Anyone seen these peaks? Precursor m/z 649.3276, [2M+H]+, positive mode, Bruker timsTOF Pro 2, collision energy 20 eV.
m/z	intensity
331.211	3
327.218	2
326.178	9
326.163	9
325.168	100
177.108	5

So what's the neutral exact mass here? 324.1586
Which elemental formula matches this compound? C18H20N4O2
